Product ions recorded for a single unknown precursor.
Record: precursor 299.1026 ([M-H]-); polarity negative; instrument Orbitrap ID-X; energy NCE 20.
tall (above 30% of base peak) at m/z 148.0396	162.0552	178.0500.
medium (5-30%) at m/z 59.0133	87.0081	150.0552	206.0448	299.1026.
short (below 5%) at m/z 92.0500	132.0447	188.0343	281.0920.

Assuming [M-H]-, subtracting the adduct gives 299.1026 + 1.0073 = 300.1099 Da for the neutral.
Candidates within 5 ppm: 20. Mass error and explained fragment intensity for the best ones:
C10H17N6O3P -0.3 ppm, 96%
C11H17ClN6O2 -0.9 ppm, 56%
C9H13FN8O3 +1.4 ppm, 96%
C16H16N2O4 -3.8 ppm, 100%
C8H18ClFN6O3 -4.7 ppm, 63%
Formula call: C16H16N2O4 | -3.8 ppm | RDBE 10
Key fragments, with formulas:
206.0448 C10H8NO4-, loss of C6H7N
178.0500 C9H8NO3-, loss of C7H7NO
162.0552 C9H8NO2-, loss of C7H7NO2
148.0396 C8H6NO2-, loss of C8H9NO2
59.0133 C2H3O2-, loss of C14H12N2O2
Formula C16H16N2O4 - structure O=C(Nc1ccccc1)C(O)C(O)C(=O)Nc1ccccc1.
